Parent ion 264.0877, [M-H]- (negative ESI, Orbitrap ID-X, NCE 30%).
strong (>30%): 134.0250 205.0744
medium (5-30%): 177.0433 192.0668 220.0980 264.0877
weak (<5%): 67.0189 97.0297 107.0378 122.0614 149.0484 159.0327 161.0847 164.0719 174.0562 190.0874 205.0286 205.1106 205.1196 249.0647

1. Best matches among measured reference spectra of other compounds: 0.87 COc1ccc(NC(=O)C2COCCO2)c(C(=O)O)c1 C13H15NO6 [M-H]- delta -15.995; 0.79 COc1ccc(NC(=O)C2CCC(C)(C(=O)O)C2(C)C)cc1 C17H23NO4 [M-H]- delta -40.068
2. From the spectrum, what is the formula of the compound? C13H15NO5
3. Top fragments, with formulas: 220.0980 C12H14NO3-, 205.0744 C11H11NO3-, 134.0250 C7H4NO2-
4. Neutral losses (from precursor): CO2 (carbon dioxide) to 220.0980
5. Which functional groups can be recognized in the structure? carboxylic acid, amide, methoxy, benzene ring
6. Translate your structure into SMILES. COc1ccc(NC(=O)C2CCCO2)c(C(=O)O)c1
7. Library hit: 5-methoxy-2-[(2S)-oxolane-2-amido]benzoic acid
